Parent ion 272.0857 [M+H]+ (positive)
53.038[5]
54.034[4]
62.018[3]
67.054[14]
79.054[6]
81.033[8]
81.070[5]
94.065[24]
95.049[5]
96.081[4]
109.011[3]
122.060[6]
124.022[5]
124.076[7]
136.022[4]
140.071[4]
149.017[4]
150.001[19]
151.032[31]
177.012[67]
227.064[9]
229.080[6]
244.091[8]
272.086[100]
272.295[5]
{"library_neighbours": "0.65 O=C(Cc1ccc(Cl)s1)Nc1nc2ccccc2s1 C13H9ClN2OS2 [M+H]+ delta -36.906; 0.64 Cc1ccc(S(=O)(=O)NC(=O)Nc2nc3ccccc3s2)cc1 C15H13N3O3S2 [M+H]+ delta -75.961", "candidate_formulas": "C14H13N3OS (+1.8 ppm), C11H14FN3O2S (-2.4 ppm), C9H8F3N7 (-3.3 ppm), C12H18NO2PS (-4.3 ppm), C19H10FN (-4.8 ppm); 13 CHNOPSFCl formulas within 5 ppm", "formula": "C14H13N3OS", "neutral_losses": "CO (carbon monoxide) to 244.091", "smiles": "O=c1c2c([nH]n1-c1nc3ccccc3s1)CCCC2", "instrument": "Orbitrap ID-X", "collision_energy": "stepped or merged NCE 20/45/60"}
